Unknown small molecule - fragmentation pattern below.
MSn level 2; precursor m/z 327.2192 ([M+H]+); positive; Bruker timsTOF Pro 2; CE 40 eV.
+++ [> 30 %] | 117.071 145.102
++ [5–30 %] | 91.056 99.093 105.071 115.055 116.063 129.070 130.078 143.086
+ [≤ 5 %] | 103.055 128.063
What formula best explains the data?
C19H26N4O
Output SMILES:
Cc1noc(C2CN(CC3(C)CC3c3ccccc3)CCN2C)n1
